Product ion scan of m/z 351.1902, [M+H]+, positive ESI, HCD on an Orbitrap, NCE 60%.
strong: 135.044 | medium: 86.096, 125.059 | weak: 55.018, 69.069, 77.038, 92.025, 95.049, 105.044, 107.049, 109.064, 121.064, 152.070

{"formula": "C18H26N2O5", "smiles": "COC(=O)C(CC(C)C)NC(=O)CCNC(=O)c1cccc(OC)c1"}
